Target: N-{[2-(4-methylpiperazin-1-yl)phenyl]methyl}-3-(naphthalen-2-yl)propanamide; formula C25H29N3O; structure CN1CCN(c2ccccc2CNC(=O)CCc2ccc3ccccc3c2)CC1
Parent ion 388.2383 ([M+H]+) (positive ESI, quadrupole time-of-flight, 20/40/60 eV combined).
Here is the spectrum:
strong (>30%): 146.097 [C10H12N+] 189.139 [C12H17N2+] 388.239 [C25H30N3O+]
medium (5-30%): 70.065 [C4H8N+] 91.055 [C7H7+] 118.066 [C8H8N+] 120.081 [C8H10N+] 131.074 [C9H9N+] 141.071 [C11H9+] 174.116 [C11H14N2+] 177.139 [C11H17N2+] 183.081 [C13H11O+]
Collision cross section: 185.4
